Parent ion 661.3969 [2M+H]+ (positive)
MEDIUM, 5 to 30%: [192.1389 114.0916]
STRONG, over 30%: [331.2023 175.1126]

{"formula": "C19H26N2O3", "fragments": "331.2023 C19H27N2O3+, 192.1389 C12H18NO+, 175.1126 C12H15O+, 114.0916 C6H12NO+", "rdbe": "8", "smiles": "C12CCC(CC1NC(=O)NCC1CCCc3cc(OC)ccc31)O2", "instrument": "Bruker timsTOF Pro 2", "collision_energy": "stepped 20/40/60 eV", "ccs": "260.4"}
